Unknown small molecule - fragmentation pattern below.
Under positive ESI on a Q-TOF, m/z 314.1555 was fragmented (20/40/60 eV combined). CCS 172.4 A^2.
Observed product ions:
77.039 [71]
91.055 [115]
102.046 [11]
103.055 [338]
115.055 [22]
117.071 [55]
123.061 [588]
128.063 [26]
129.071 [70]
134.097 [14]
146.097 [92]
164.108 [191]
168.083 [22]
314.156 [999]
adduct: [M+H]+
neutral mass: 313.1478
precursor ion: C19H21FNO2+
fragments: 123.061 C8H8F+
formula: C19H20FNO2
rdbe: 10
groups: amide, alcohol, benzene ring, aryl fluoride
smiles: CC(C(=O)N1CC(CO)(c2ccccc2)C1)c1ccccc1F
